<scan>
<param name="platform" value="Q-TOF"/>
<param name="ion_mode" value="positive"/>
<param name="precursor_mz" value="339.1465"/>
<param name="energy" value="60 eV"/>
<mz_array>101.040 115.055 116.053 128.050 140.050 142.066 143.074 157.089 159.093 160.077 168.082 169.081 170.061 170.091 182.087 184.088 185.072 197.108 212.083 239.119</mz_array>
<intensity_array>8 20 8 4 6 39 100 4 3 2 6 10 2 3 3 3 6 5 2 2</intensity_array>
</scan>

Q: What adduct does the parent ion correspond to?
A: [M+H]+
Q: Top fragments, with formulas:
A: 197.108 C13H13N2+; 185.072 C11H9N2O+; 143.074 C10H9N+; 142.066 C10H8N+; 140.050 C10H6N+
Q: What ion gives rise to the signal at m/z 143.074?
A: C10H9N+
Q: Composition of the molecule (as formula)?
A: C18H18N4O3
Q: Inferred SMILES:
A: Cc1cc(C(=O)N2CCOCC2c2noc(C)n2)c2ccccc2n1
